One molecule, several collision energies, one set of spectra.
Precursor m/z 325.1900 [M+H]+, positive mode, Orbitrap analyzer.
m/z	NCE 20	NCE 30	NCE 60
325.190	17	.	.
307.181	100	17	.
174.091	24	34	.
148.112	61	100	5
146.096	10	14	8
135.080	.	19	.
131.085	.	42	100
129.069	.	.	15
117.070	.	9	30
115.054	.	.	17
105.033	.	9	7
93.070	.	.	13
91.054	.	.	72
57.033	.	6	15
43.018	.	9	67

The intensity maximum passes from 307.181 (C20H23N2O+) at low energy to 131.085 (C10H11+) at high energy.
Formula	C20H24N2O2
Smiles	c1cc(C(C)O)ccc1CNC(=O)N1CCC(c2ccccc2)C1
